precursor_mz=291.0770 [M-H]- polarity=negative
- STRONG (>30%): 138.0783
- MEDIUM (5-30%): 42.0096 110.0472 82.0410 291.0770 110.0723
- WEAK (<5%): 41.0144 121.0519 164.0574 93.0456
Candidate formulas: C9H16N4O5S (+0.5 ppm), C12H13ClN6O (+1.2 ppm), C9H13F5N2O3 (-1.2 ppm), C8H14FN6O3P (-2.1 ppm), C10H17F4O3P (-3.0 ppm); 22 CHNOPSFCl formulas within 5 ppm. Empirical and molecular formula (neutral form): C12H13ClN6O. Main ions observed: 138.0783 C5H8N5-; 121.0519 C5H5N4-; 110.0472 C3H4N5-; 41.0144 CHN2-. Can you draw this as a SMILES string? c1cc(Cl)cc(NC(=O)NC2(c3nn[nH]n3)CCC2)c1. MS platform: Orbitrap ID-X, MSn scans merged into one pseudo-MS2. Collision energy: NCE 15/20/40/60 merged.
